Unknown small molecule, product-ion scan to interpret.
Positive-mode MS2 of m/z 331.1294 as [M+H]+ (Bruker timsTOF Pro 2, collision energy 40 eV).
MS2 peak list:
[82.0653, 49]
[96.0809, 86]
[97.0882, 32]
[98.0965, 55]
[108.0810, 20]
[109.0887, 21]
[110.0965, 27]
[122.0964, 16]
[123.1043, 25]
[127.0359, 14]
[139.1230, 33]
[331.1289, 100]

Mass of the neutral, [M+H]+ basis: 331.1294 - 1.0073 = 330.1221 Da
Q: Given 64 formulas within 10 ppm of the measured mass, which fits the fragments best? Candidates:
C18H22N2S2 -1.0 ppm, 100%
C13H14F4N6 +1.6 ppm, 100%
C15H20F2N2O2S +2.3 ppm, 100%
Spectrum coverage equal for C15H20F2N2O2S and C18H22N2S2. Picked C15H20F2N2O2S, +2.3 ppm, RDBE 6.
So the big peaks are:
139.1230 C8H15N2+, loss of C7H6F2O2S
98.0965 C6H12N+, loss of C9H9F2NO2S
97.0882 C6H11N+, loss of C9H10F2NO2S
96.0809 C6H10N+, loss of C9H11F2NO2S
82.0653 C5H8N+, loss of C10H13F2NO2S
Possible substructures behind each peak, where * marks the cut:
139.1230 *N1CCC2(CCN(C)C2)C1
82.0653 *C1(*)CCN(C)C1
So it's CN1CCC2(CCN(S(=O)(=O)c3ccc(C(F)F)cc3)C2)C1, which fits C15H20F2N2O2S.
